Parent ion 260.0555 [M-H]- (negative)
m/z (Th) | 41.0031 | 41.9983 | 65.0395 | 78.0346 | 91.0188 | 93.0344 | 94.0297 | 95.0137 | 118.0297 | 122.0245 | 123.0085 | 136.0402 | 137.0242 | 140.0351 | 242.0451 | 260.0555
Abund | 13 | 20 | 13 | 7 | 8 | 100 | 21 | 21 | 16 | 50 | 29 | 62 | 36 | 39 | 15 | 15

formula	C13H11NO5
precursor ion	C13H10NO5-
fragments	136.0402 C7H6NO2-, 122.0245 C6H4NO2-, 93.0344 C6H5O-
diagnostic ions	41.9983 = cyanate
name	(+)-DHMEQ
smiles	Oc1ccccc1C(=O)NC1=CC(=O)C2OC2C1O
instrument	Orbitrap ID-X, MSn scans merged into one pseudo-MS2
collision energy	merged NCE 20/30/40/60
